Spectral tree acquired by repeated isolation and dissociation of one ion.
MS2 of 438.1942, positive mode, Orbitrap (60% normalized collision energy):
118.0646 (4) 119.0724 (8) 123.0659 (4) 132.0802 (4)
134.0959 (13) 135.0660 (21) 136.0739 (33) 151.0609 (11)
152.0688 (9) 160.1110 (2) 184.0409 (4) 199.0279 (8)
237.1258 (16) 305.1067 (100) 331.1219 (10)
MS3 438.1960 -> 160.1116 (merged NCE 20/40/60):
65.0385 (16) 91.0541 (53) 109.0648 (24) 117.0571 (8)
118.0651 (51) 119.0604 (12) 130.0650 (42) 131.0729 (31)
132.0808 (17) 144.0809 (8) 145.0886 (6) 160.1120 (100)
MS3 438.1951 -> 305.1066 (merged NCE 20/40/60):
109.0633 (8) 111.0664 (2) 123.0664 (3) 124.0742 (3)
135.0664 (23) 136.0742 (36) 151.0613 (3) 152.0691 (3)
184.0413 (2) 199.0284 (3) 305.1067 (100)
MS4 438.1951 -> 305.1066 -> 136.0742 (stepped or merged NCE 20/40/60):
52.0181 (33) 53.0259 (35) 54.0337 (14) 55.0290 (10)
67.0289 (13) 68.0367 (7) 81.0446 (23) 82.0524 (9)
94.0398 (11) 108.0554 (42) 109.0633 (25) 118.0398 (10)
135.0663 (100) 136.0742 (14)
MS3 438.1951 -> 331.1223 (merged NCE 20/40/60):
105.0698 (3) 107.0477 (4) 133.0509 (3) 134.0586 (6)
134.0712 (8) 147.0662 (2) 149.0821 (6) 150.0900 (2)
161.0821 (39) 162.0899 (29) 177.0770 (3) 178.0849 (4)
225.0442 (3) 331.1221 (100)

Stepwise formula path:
C23H28N5O2S+ -(C12H14N4O2S)-> C11H14N+
C23H28N5O2S+ -(C9H11N)-> C14H17N4O2S+ -(C8H9O2S)-> C6H8N4+
C23H28N5O2S+ -(C7H9N)-> C16H19N4O2S+
{"adduct": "[M+H]+", "formula": "C23H27N5O2S", "smiles": "Cc1cccc(N2CCN(c3ncc(S(=O)(=O)c4ccc(C)c(C)c4)c(N)n3)CC2)c1"}
